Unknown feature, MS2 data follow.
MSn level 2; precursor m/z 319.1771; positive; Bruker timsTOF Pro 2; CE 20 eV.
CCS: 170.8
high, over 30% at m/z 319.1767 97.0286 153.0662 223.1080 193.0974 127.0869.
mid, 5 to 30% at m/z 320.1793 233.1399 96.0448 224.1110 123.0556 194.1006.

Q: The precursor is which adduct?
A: [M+H]+
Q: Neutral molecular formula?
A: C16H22N4O3
Q: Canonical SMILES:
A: CCn1nccc1C1OCCC1C(=O)N(C)Cc1cc(C)on1
